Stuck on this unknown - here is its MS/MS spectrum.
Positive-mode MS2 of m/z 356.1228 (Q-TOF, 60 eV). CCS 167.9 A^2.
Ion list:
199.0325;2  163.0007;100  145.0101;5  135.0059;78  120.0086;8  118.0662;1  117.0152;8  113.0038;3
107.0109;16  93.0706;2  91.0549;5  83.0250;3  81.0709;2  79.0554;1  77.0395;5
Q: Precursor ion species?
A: [M+H]+
Q: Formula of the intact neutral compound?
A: C16H16F3N3O3
Q: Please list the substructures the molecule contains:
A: amide; pyrrolidine; furan; trifluoromethyl
Q: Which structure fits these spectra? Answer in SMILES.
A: Cc1noc(C23CCCC2CN(C(=O)c2ccoc2C(F)(F)F)C3)n1
